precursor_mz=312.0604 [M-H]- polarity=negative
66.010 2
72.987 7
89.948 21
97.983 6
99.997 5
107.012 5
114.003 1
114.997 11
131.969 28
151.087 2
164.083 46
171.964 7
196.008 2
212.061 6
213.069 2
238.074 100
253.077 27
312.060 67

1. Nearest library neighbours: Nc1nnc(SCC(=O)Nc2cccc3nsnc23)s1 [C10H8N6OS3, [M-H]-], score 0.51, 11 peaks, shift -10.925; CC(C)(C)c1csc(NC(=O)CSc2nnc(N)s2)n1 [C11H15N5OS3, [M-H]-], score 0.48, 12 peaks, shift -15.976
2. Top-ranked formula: C11H15N5O2S2
3. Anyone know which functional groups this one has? amide; thioether
4. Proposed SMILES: CC(C)(C)c1cc(NC(=O)CSc2nnc(N)s2)on1
5. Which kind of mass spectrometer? Bruker timsTOF Pro 2
6. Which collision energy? 20/40/60 eV combined
7. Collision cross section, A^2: 177.0
